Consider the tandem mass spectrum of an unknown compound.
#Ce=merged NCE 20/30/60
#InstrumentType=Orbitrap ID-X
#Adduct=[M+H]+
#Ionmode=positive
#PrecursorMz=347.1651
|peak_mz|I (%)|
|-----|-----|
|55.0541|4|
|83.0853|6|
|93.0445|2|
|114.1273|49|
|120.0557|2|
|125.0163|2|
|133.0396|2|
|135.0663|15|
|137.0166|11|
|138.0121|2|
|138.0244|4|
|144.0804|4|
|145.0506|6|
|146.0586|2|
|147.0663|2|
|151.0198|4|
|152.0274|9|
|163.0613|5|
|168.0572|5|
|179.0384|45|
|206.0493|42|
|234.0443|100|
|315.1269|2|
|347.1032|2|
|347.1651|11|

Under [M+H]+, neutral M equals 347.1651 - 1.0073 = 346.1578 Da.
Within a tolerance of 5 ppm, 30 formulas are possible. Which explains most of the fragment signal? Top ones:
C17H28Cl2N2O -0.1 ppm, 78%
C16H28ClN2O2P +0.4 ppm, 78%
C10H21F3N6O4 +0.5 ppm, 80%
C16H22N6OS +0.7 ppm, 99%
Going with C16H22N6OS here - most fragments fit it, +0.7 ppm off, RDBE 9.
My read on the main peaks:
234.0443 C9H8N5OS+, loss of C7H15N
206.0493 C8H8N5S+, loss of C8H15NO
179.0384 C7H7N4S+, loss of C9H16N2O
114.1273 C7H16N+, loss of C9H7N5OS
83.0853 C6H11+, loss of C10H12N6OS
Substructure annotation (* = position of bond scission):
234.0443 *C(c1cnn(C)c1)c1sc2ncnn2c1O
114.1273 *N(C)C1CCCCC1
83.0853 *C1CCCCC1
The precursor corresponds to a C16H22N6OS species with structure C1CCCC(N(C)C(c2cnn(C)c2)c2sc3ncnn3c2O)C1.
